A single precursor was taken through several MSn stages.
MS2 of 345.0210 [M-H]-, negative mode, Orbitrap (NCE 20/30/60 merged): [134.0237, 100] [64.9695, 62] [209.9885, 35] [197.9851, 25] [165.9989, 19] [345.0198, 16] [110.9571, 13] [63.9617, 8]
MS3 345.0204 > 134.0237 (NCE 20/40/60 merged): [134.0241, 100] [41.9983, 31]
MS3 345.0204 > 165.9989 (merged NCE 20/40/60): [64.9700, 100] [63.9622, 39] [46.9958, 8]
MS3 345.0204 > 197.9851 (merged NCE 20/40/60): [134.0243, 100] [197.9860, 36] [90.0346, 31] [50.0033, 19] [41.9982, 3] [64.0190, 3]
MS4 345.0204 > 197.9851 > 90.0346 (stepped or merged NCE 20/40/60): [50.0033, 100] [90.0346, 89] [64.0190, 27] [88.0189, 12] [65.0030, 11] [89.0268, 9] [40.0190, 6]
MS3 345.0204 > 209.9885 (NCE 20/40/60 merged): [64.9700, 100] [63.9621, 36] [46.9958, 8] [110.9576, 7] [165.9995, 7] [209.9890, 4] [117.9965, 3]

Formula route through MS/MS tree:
C12H13N2O6S2- -(C5H9NO4S2)-> C7H4NO2-
C12H13N2O6S2- -(C8H5NO4)-> C4H8NO2S2-
C12H13N2O6S2- -(C5H9NO2S)-> C7H4NO4S- -(CO4S)-> C6H4N-
C12H13N2O6S2- -(C7H5NO2)-> C5H8NO4S2-
{"formula": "C12H14N2O6S2", "smiles": "CSCCC(NS(=O)(=O)c1ccc2[nH]c(=O)oc2c1)C(=O)O"}
